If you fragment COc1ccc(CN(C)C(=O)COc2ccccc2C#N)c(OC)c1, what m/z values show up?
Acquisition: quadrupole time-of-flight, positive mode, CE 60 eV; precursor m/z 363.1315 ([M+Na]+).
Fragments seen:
* 65.039:20
* 77.039:208
* 78.047:47
* 91.054:352
* 93.071:24
* 121.065:999
* 151.075:247
